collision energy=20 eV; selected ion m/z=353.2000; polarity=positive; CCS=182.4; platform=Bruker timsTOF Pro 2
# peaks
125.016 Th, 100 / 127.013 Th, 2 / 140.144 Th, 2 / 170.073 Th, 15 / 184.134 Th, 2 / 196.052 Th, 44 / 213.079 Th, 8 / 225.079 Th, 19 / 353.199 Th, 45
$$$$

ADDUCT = [M+H]+
NEUTRAL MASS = 352.1918
PRECURSOR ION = C19H30ClN2O2+
FRAGMENTS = 225.079 C11H14ClN2O+; 213.079 C10H14ClN2O+; 196.052 C10H11ClNO+; 170.073 C9H13ClN+; 125.016 C7H6Cl+
DIAGNOSTIC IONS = 125.016 = chlorobenzyl
FORMULA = C19H29ClN2O2
RDBE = 6
GROUPS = urea; benzene ring; aryl chloride
SMILES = CCN(Cc1ccccc1Cl)C(=O)NCC1CCOC1C(C)(C)C
NAME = 3-{[(2S,3R)-2-tert-butyloxolan-3-yl]methyl}-1-[(2-chlorophenyl)methyl]-1-ethylurea
